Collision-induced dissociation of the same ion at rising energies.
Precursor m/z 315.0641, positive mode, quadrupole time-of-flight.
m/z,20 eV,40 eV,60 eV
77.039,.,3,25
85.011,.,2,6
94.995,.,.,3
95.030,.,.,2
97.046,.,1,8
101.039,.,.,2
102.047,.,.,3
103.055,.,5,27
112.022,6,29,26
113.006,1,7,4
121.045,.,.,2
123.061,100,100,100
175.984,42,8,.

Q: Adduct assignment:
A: [M+H]+
Q: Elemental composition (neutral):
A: C13H15FN2O2S2
Q: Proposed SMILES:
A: c1(CNCc2ccc(S(N)(=O)=O)s2)ccc(F)c(C)c1
